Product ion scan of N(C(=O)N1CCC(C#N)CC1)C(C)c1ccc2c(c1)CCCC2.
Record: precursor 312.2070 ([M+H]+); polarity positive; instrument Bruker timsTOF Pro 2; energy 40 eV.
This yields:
abundant:
117.070 159.118
less abundant:
131.086 137.071
low abundance:
91.054 94.065 115.055 130.078
